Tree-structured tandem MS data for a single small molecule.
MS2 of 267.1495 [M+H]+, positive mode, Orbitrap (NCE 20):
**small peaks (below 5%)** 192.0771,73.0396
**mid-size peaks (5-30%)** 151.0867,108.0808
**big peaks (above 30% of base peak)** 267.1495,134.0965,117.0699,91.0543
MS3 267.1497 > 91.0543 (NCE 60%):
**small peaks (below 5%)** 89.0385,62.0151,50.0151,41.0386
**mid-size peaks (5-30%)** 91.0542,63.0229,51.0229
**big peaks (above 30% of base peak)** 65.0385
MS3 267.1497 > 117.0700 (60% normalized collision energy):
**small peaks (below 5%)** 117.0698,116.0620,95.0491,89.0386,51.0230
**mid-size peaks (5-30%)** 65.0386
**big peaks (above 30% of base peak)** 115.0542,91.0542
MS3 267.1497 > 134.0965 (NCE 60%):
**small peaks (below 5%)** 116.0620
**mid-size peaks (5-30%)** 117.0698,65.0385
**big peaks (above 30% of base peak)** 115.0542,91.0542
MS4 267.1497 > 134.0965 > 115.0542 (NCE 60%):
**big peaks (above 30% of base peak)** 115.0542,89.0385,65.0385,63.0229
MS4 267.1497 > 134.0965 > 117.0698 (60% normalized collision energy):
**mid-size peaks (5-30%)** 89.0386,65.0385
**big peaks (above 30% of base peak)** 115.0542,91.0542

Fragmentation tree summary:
C17H19N2O+ -(C10H12N2O)-> C7H7+
C17H19N2O+ -(C8H10N2O)-> C9H9+
C17H19N2O+ -(C8H7NO)-> C9H12N+ -(H5N)-> C9H7+
C17H19N2O+ -(C8H7NO)-> C9H12N+ -(H3N)-> C9H9+
Q: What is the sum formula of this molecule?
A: C17H18N2O
Q: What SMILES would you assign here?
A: O=C(NCc1ccccc1)NC1Cc2ccccc2C1
